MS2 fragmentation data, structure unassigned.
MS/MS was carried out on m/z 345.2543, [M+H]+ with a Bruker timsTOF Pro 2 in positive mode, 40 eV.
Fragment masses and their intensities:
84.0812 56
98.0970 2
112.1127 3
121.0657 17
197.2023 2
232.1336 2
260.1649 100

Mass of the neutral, [M+H]+ basis: 345.2543 - 1.0073 = 344.2470 Da
Elemental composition C21H32N2O2 (+1.9 ppm, RDBE 7), picked from 15 formulas within 10 ppm.
With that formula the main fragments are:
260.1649 C16H22NO2+, loss of piperidine (C5H11N)
121.0657 C8H9O+, loss of C13H24N2O; methoxybenzyl
112.1127 C7H14N+, loss of C14H19NO2
84.0812 C5H10N+, loss of C16H23NO2; tetrahydropyridinium (piperidine type)
Substructure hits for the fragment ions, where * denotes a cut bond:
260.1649 *CCC1CCCCN1C(=O)Cc1ccc(OC)cc1
121.0657 *Cc1ccc(OC)cc1
112.1127 *CCN1CCCCC1
84.0812 *N1CCCCC1
Record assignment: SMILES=COc1ccc(CC(=O)N2CCCCC2CCN2CCCCC2)cc1; formula=C21H32N2O2
